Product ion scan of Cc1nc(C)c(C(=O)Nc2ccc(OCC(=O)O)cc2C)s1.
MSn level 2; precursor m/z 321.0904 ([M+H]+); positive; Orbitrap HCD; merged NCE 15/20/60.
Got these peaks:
| Peak | mz | height | Ion |
| --- | --- | --- | --- |
| 1 | 42.0337 | 4.0 |  |
| 2 | 44.9792 | 12.0 |  |
| 3 | 70.9947 | 15.7 |  |
| 4 | 72.0025 | 5.0 |  |
| 5 | 73.0103 | 24.3 |  |
| 6 | 112.0212 | 30.2 | C5H6NS+ |
| 7 | 113.0290 | 25.9 | C5H7NS+ |
| 8 | 114.0368 | 26.0 | C5H8NS+ |
| 9 | 122.0597 | 3.8 | C7H8NO+ |
| 10 | 140.0161 | 26.3 | C6H6NOS+ |
| 11 | 275.0849 | 3.0 | C14H15N2O2S+ |
| 12 | 321.0904 | 100.0 | C15H17N2O4S+ |
